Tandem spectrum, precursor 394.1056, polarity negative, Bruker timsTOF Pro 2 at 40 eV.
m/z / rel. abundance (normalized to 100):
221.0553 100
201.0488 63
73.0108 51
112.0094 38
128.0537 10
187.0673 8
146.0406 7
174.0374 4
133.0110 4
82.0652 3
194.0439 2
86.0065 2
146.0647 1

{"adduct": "[M-H]-", "formula": "C18H22FN3O2S2", "smiles": "Cc1nc(NC(=O)N2CCS(=O)CC(C)C2)sc1Cc1ccccc1F"}
